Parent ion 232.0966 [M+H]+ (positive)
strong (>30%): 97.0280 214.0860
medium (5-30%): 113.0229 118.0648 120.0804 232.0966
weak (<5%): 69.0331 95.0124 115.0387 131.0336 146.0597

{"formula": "C13H13NO3", "fragments": "214.0860 C13H12NO2+, 120.0804 C8H10N+, 118.0648 C8H8N+, 113.0229 C5H5O3+, 97.0280 C5H5O2+", "neutral_losses": "H2O (water) to 214.0860", "smiles": "C(=O)(O)C1(C(=O)N2Cc3ccccc3C2)CC1", "instrument": "Orbitrap ID-X", "collision_energy": "NCE 20"}
